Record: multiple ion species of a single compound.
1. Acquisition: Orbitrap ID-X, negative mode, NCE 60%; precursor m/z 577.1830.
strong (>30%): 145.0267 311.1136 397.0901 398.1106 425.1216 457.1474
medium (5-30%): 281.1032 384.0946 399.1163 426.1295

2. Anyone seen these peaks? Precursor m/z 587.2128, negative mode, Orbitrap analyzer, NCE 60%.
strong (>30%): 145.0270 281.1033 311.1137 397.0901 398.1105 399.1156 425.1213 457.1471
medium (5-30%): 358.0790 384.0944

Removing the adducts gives 542.2136 from 577.1830 as [M+Cl]-, 542.2146 from 587.2128 as [M+HCOO]-.
Formula	C28H29F3N4O4
Fragments	from the [M+Cl]- precursor, 457.1474 C26H19F2N4O2-, 398.1106 C24H14F2N3O-, 145.0267 C7H4F3-
Class	Bipyridines and oligopyridines
Smiles	Cc1ncc(NC(=O)c2cccc(C(F)(F)F)c2)cc1-c1cnc(OC2CCOCC2)c(N2CCOCC2)c1
